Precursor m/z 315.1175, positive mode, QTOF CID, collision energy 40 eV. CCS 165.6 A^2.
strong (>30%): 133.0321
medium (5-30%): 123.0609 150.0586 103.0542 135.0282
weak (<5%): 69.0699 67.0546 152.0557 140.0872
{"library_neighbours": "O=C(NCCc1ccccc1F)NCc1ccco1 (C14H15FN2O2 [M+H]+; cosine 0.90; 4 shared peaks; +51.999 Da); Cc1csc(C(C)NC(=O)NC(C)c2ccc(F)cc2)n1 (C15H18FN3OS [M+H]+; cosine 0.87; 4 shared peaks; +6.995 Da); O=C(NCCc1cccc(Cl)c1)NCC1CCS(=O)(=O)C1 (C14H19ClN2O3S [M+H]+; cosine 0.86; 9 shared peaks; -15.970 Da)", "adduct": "[M+H]+", "formula": "C14H19FN2O3S", "fragments": "150.0586 C5H12NO2S+; 133.0321 C5H9O2S+; 123.0609 C8H8F+; 103.0542 C8H7+; 69.0699 C5H9+", "name": "3-[(1,1-dioxo-1lambda6-thiolan-3-yl)methyl]-1-[2-(3-fluorophenyl)ethyl]urea", "smiles": "O=C(NCCc1cccc(F)c1)NCC1CCS(=O)(=O)C1"}
